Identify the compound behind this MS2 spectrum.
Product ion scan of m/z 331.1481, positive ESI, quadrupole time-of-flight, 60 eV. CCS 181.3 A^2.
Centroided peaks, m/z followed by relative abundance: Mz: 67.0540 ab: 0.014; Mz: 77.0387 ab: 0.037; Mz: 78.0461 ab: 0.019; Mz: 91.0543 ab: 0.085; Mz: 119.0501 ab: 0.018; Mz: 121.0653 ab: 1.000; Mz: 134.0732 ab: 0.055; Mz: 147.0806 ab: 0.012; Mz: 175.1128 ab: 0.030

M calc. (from [M+H]+): 331.1481 - 1.0073 = 330.1408 Da
Accurate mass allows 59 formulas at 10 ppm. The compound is C18H22N2O2S (+1.9 ppm, 9 rings plus double bonds).
So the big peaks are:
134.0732 C9H10O+, loss of C9H13N2OS
121.0653 C8H9O+, loss of C10H14N2OS
91.0543 C7H7+, loss of C11H16N2O2S
77.0387 C6H5+, loss of C12H18N2O2S; phenyl
The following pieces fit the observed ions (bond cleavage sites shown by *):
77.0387 *c1ccc(*)cc1
The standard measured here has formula C18H22N2O2S and structure COc1ccc(C2(C(=O)NCc3csc(C)n3)CCCC2)cc1.
